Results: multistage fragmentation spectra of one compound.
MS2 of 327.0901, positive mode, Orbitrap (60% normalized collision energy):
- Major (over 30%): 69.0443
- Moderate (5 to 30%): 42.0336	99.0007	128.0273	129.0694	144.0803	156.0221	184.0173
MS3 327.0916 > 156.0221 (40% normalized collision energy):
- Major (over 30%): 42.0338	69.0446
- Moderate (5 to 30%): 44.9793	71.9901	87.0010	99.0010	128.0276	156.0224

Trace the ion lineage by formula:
C16H15N4O2S+ -(C11H9NO)-> C5H6N3OS+
ADDUCT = [M+H]+
FORMULA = C16H14N4O2S
SMILES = Cc1n[nH]c(SCC(=O)Nc2ccc3ccccc3c2)nc1=O
